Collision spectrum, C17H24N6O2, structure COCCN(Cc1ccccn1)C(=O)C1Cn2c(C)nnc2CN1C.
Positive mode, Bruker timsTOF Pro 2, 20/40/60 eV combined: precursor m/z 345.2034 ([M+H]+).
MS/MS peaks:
67.042|0.02 [C4H5N+]
80.049|0.02 [C5H6N+]
82.065|0.16 [C5H8N+]
84.056|0.02 [C3H6N3+]
92.050|0.07 [C6H6N+]
96.056|0.04 [C4H6N3+]
110.072|0.13 [C5H8N3+]
123.092|0.11 [C7H11N2+]
134.072|0.03 [C7H8N3+]
135.092|0.08 [C8H11N2+]
139.098|0.03 [C6H11N4+]
149.082|0.03 [C7H9N4+]
151.098|0.95 [C7H11N4+]
167.118|0.20 [C9H15N2O+]
179.094|0.02 [C8H11N4O+]
345.204|1.00 [C17H25N6O2+]
CCS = 178.6
